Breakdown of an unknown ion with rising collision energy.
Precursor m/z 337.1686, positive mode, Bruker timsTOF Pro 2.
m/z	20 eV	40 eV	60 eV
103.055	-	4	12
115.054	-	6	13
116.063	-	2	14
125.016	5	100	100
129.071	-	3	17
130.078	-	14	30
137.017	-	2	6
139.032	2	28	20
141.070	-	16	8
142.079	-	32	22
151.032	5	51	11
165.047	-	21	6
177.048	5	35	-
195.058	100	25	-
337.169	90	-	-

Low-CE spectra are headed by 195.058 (C11H12ClO+); high-CE spectra are headed by 125.016 (C7H6Cl+).
{"adduct": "[M+H]+", "fragments": "195.058 C11H12ClO+; 177.048 C11H10Cl+; 165.047 C10H10Cl+; 151.032 C9H8Cl+; 142.079 C11H10+; 141.070 C11H9+; 139.032 C8H8Cl+; 130.078 C10H10+", "formula": "C18H25ClN2O2", "smiles": "CNC1CCN(C(=O)C2(c3ccccc3Cl)CCOCC2)CC1"}
